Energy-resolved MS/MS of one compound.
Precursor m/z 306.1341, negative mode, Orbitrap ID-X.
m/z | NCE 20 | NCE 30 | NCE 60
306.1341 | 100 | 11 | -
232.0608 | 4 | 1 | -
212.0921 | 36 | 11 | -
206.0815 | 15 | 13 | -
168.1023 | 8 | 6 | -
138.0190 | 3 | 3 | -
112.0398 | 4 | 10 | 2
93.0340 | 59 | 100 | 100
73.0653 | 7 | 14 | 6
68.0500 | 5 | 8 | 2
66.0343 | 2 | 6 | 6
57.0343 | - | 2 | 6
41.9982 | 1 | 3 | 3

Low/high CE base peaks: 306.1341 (C16H20NO5-) / 93.0340 (C6H5O-).
{"adduct": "[M-H]-", "formula": "C16H21NO5", "smiles": "CC(C)(C)OC(=O)N1CC(Oc2ccccc2)CC1C(=O)O"}
